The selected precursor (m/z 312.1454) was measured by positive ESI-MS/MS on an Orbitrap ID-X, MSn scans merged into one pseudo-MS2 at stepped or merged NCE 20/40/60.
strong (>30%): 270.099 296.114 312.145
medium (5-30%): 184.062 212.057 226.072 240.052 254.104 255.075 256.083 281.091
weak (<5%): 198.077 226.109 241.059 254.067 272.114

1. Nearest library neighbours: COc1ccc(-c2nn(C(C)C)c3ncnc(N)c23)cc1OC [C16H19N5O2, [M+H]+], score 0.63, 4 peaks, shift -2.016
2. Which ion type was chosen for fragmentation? [M+H]+
3. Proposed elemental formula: C16H17N5O2
4. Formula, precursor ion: C16H18N5O2+
5. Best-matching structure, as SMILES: COc1cc(Nc2ncnc3c2ncn3C2CC2)cc(OC)c1
6. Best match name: 9-cyclopropyl-N-(3,5-dimethoxyphenyl)-9H-purin-6-amine
